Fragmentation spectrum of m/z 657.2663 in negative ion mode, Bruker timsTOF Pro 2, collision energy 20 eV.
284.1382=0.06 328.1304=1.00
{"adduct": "[2M-H]-", "neutral_mass": "329.1376", "formula": "C17H19N3O4", "precursor_ion": "C34H37N6O8-", "fragments": "328.1304 C17H18N3O4-", "smiles": "O=C(O)C1c2ccoc2CCN1C(=O)Cc1n[nH]c2c1CCCC2"}
